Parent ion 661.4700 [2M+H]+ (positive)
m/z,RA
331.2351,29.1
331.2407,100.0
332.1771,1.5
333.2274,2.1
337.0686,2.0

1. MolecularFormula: C20H30N2O2
2. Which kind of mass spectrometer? Bruker timsTOF Pro 2
3. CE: 20 eV
4. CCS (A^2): 252.0
